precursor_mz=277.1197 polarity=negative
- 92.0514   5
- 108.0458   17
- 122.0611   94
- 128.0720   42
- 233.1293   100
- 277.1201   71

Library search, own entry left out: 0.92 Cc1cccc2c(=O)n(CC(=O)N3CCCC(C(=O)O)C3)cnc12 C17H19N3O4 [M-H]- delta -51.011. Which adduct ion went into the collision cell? [M-H]-. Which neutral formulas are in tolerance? C14H18N2O4 (+1.1 ppm), C12H20F2N2OS (+1.9 ppm), C7H15F5N6 (-3.1 ppm), C12H15FN6O (-7.8 ppm), C12H17F3N2O2 (+9.9 ppm); 19 CHNOPSFCl formulas within 10 ppm. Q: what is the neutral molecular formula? C14H18N2O4. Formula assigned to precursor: C14H17N2O4-. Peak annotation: 233.1293 C13H17N2O2-; 128.0720 C6H10NO2-; 122.0611 C7H8NO-; 108.0458 C6H6NO-; 92.0514 C6H6N-. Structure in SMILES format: Cc1ccn(CC(=O)N2CC(C)C(C(=O)O)C2)c(=O)c1. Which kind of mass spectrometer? Bruker timsTOF Pro 2. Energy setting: 20/40/60 eV combined. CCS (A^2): 169.9.
